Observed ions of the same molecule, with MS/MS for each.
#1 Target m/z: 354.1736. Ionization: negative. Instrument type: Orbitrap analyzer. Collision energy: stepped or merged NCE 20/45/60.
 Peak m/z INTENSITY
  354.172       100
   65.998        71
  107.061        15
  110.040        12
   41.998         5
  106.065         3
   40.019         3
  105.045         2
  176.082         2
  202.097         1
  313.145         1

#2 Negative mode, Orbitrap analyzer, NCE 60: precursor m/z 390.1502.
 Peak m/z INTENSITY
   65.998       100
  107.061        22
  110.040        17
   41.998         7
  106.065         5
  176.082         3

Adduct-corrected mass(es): 355.1809 from 354.1736 as [M-H]-, 355.1808 from 390.1502 as [M+Cl]-.
FORMULA	C19H22FN5O
FRAGMENTS	from the [M+Cl]- precursor, 176.082 C9H10N3O-; 41.998 CNO-
NAME	7-[4-(2-fluorophenyl)-1-piperazinyl]-9-oxo-6,8-diazaspiro[4.5]dec-7-ene-10-carbonitrile
SMILES	N#CC1C(=O)NC(N2CCN(c3ccccc3F)CC2)=NC12CCCC2
